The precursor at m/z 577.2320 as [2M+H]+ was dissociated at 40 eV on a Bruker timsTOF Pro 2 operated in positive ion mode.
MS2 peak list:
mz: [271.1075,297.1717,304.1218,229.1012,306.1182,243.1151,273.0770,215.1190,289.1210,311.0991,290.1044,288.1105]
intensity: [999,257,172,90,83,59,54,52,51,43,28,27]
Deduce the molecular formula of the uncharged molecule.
C15H16N2O4
MS2 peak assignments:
271.1075 C15H15N2O3+; 215.1190 C13H15N2O+
Best-matching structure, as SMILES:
O=C(O)C1CC1C(=O)Nc1cccc(N2CCCC2=O)c1
